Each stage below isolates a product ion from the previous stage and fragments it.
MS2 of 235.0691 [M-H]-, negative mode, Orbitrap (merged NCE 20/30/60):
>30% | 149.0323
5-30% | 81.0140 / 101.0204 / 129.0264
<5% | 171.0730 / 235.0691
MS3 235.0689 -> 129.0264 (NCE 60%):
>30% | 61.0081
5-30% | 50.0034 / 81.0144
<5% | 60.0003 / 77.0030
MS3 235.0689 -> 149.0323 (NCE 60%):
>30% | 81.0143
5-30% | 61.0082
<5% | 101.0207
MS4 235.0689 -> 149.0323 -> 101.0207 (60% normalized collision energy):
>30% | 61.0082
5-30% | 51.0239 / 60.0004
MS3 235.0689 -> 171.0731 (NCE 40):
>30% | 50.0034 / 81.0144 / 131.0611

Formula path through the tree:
C9H10F3N2O2- -(C4H7FO2)-> C5H3F2N2-
C9H10F3N2O2- -(C4H6O2)-> C5H4F3N2- -(FHN2)-> C5H3F2-
C9H10F3N2O2- -(CHFO2)-> C8H9F2N2-
From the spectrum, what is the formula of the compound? C9H11F3N2O2
Putative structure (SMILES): Cc1cc(C(F)(F)F)nn1CC(C)C(=O)O
